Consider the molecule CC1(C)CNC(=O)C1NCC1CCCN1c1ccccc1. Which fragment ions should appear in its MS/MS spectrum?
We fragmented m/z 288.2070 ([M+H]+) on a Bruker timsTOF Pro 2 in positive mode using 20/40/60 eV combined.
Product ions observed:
77.039(10) (C6H5+)
104.050(14) (C7H6N+)
106.066(5) (C7H8N+)
117.058(3) (C8H7N+)
118.066(7) (C8H8N+)
130.066(7) (C9H8N+)
132.082(17) (C9H10N+)
144.082(2) (C10H10N+)
158.097(13) (C11H12N+)
160.113(100) (C11H14N+)
288.207(31) (C17H26N3O+)
CCS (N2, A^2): 166.6
